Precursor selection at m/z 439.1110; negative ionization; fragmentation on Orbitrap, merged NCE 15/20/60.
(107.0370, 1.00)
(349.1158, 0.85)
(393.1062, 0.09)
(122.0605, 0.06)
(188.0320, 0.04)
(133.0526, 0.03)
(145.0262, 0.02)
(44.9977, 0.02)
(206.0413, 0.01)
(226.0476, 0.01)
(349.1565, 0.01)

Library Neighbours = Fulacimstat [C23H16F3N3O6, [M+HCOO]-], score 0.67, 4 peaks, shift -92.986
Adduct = [M+HCOO]-
Formula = C19H17F3N2O4
Precursor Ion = C20H18F3N2O6-
Fragments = 393.1062 C19H16F3N2O4-; 349.1158 C18H16F3N2O2-; 122.0605 C7H8NO-; 107.0370 C6H5NO-
Smiles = COc1ccc(N2CC(CNC(=O)c3cccc(C(F)(F)F)c3)OC2=O)cc1
